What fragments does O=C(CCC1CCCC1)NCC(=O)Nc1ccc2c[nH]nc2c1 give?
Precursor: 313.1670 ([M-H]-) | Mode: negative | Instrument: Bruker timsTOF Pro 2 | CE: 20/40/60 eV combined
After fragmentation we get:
313.1674 100 C17H21N4O2-
189.0783 99 C9H9N4O-
132.0566 57 C7H6N3-
104.0511 16
180.1034 15 C10H14NO2-
161.0720 9
91.0308 3
